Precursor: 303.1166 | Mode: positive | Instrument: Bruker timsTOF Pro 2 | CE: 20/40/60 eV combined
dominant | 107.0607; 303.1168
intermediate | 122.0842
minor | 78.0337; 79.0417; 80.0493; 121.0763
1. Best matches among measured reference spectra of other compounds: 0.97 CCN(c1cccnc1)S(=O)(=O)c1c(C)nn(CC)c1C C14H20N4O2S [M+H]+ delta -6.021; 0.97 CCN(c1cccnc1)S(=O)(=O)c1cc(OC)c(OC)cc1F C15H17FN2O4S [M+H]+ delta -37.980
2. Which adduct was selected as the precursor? [M+H]+
3. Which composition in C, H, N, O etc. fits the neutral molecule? C16H18N2O2S
4. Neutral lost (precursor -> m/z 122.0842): C9H9O2S
5. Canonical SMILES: CCN(c1cccnc1)S(=O)(=O)c1ccc2c(c1)CCC2
6. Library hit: N-ethyl-N-(pyridin-3-yl)-2,3-dihydro-1H-indene-5-sulfonamide
